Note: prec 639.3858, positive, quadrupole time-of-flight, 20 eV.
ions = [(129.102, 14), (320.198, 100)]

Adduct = [2M+H]+
Formula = C17H25N3O3
Precursor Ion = C34H51N6O6+
Smiles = Cc1cccc(OCC(C)NC(=O)NC2C(=O)NCCC2C)c1
